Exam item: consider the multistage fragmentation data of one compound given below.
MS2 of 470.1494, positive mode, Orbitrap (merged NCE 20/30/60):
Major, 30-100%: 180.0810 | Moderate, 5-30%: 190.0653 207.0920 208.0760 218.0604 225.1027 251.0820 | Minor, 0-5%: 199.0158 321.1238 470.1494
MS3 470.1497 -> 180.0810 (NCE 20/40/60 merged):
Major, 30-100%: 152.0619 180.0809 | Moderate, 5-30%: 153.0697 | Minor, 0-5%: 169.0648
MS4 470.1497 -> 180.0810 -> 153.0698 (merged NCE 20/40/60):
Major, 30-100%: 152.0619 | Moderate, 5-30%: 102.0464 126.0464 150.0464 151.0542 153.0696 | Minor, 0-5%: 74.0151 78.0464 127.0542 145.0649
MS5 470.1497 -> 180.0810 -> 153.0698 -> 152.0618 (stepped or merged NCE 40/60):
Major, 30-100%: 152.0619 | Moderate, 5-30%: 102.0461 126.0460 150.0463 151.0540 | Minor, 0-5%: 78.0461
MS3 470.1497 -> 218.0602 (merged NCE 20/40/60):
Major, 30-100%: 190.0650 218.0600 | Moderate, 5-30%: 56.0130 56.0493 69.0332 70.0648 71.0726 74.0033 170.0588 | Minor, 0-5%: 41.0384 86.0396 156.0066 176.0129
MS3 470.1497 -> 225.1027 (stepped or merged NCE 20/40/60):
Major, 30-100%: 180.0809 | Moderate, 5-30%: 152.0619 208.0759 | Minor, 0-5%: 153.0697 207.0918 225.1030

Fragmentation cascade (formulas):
C22H21F5N3O3+ -(C9H11F5N2O3)-> C13H10N+ -(CHN)-> C12H9+ -(H)-> C12H8+
C22H21F5N3O3+ -(C7H13F5N2O2)-> C15H8NO+
C22H21F5N3O3+ -(C8H8F5NO2)-> C14H13N2O+
ADDUCT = [M+H]+
FORMULA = C22H20F5N3O3
SMILES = CC(C)(C(=O)NCC(F)(F)C(F)(F)F)C(=O)NC1C(=O)Nc2ccccc2-c2ccccc21
